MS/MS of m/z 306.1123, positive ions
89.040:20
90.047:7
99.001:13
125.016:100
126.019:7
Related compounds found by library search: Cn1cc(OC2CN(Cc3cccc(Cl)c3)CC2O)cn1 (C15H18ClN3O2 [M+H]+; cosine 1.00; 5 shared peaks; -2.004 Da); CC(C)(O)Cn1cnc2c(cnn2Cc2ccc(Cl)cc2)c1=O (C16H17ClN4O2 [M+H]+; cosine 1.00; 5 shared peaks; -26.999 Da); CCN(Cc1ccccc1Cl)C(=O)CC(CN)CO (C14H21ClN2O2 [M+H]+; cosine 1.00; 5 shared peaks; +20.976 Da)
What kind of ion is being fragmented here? [M+H]+
Anyone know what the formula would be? C14H16ClN5O
Please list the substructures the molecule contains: urea; benzene ring; aryl chloride
Which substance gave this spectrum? 1-{1-[(4-chlorophenyl)methyl]-1H-1,2,4-triazol-3-yl}-3-(cyclopropylmethyl)urea
SMILES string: c1cc(Cn2cnc(NC(=O)NCC3CC3)n2)ccc1Cl
MS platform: Bruker timsTOF Pro 2
CE: 60 eV
Collision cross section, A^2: 178.7
